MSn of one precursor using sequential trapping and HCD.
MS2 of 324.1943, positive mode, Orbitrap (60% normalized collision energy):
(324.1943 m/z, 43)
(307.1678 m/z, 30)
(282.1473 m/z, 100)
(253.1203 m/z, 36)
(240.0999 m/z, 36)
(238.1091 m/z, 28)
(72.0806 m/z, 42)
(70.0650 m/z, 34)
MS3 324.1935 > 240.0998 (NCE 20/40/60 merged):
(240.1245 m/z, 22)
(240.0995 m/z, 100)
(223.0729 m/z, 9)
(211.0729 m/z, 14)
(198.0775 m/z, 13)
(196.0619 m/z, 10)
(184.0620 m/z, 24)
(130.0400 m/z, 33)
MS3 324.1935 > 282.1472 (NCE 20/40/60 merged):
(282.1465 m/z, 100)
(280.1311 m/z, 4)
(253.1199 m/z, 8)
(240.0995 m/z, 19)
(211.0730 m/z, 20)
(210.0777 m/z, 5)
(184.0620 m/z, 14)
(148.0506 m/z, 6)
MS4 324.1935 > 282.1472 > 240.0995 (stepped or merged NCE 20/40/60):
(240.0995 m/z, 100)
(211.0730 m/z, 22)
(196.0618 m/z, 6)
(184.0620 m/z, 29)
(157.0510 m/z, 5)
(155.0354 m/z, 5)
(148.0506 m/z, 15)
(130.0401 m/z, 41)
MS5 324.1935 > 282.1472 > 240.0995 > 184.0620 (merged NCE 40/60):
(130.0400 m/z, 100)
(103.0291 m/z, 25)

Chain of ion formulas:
C17H22N7+ -(C6H12)-> C11H10N7+
C17H22N7+ -(C3H6)-> C14H16N7+ -(C3H6)-> C11H10N7+ -(C2H4N2)-> C9H6N5+
1. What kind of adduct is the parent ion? [M+H]+
2. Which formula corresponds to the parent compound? C17H21N7
3. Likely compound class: Diazanaphthalenes / Naphthyridines
4. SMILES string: N#Cc1c(N2CCCC2)nc(N)c2c(N)nc(N3CCCC3)cc12
